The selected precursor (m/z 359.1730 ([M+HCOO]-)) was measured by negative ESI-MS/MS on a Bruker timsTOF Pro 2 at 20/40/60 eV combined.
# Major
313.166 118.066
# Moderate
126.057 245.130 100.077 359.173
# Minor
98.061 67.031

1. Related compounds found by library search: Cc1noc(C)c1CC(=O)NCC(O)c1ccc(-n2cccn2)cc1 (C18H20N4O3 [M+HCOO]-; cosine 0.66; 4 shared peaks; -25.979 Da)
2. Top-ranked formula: C17H22N4O2
3. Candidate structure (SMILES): O=C(NCc1ccc(Cn2cccn2)cc1)NCC1(O)CCC1
4. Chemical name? 3-[(1-hydroxycyclobutyl)methyl]-1-({4-[(1H-pyrazol-1-yl)methyl]phenyl}methyl)urea
